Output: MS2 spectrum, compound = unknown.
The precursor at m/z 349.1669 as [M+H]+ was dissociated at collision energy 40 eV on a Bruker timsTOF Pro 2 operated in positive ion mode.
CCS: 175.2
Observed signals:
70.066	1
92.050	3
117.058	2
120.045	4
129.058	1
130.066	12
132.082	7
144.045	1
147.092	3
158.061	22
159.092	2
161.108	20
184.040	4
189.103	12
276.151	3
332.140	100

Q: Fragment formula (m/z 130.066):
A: C9H8N+
Q: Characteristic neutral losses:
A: H3N (ammonia) to 332.140
Q: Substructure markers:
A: 130.066 = indolylmethyl (quinolinium)
Q: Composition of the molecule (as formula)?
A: C20H20N4O2
Q: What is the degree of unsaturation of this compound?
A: 13
Q: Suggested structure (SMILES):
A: NC(=O)c1cn(CC(=O)N2CCCC2c2cccnc2)c2ccccc12
